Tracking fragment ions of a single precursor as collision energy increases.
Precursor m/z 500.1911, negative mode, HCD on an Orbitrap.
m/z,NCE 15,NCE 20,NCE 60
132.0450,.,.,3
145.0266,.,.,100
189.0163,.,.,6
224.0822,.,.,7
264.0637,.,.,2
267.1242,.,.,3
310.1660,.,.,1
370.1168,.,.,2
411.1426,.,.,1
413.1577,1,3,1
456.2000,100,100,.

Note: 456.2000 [C24H25F3N5O-] is the top peak at low CE, replaced by 145.0266 [C7H4F3-] once the energy is high.
Question: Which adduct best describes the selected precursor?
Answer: [M-H]-
Question: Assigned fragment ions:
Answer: 456.2000 C24H25F3N5O-; 145.0266 C7H4F3-
Question: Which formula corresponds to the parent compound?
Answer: C25H26F3N5O3
Question: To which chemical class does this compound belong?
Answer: Benzenoids > Benzene and substituted derivatives > Anilides
Question: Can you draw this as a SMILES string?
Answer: CN(C)c1nc(Cc2ccc(NC(=O)c3ccc(C(F)(F)F)cc3)cc2)nc(N(C)C)c1CC(=O)O
